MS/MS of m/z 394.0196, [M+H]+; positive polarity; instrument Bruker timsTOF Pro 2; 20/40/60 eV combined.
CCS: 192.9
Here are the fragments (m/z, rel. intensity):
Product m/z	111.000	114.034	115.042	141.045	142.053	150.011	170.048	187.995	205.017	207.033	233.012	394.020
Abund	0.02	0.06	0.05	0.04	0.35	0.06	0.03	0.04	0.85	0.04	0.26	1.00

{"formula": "C15H12ClN5O2S2", "smiles": "CCSc1nnc(NC(=O)c2nn(-c3cccc(Cl)c3)ccc2=O)s1"}
